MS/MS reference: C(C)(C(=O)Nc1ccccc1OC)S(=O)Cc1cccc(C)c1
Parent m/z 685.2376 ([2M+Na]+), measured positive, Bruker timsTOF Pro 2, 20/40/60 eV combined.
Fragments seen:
- m/z=158.070; rel=4
- m/z=170.058; rel=5
- m/z=177.035; rel=2
- m/z=200.068; rel=13
- m/z=354.114; rel=100
